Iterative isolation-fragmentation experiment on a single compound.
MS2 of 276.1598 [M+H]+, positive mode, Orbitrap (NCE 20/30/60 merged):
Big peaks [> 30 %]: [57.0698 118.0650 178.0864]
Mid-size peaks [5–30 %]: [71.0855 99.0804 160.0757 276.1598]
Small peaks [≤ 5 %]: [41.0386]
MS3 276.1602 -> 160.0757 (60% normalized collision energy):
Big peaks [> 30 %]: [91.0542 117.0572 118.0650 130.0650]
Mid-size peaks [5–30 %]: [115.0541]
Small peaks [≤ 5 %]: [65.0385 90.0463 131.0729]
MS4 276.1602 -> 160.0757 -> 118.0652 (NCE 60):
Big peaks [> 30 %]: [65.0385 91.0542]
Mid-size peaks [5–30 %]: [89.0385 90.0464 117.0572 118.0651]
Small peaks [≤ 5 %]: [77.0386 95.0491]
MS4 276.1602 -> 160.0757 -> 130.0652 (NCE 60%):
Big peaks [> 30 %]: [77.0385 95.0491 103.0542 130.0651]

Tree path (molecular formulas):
C16H22NO3+ -(C6H12O2)-> C10H10NO+ -(C2H2O)-> C8H8N+
C16H22NO3+ -(C6H12O2)-> C10H10NO+ -(CH2O)-> C9H8N+
Chemical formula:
C16H21NO3
SMILES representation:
CC(C)(C)CC(=O)N1CC(CC(=O)O)c2ccccc21
